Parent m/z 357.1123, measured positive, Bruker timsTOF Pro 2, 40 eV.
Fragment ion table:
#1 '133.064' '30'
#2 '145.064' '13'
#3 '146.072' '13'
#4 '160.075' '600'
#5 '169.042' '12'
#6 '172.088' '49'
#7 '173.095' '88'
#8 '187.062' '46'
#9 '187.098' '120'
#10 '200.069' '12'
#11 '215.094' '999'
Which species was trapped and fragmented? [M+H]+. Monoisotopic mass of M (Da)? 356.1040. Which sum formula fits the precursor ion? C18H18ClN4O2+. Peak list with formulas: 215.094 C11H11N4O+, 187.098 C10H11N4+, 187.062 C9H7N4O+, 160.075 C10H10NO+, 133.064 C9H9O+. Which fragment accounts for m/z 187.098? C10H11N4+. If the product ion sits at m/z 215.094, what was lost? C7H7ClO. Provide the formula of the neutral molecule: C18H17ClN4O2. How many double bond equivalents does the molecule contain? 12. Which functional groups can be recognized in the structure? amide; benzene ring; aryl chloride. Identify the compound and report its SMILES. Cc1ccc(Cl)c(OC(C)C(=O)Nc2ccc(-c3nnc[nH]3)cc2)c1.
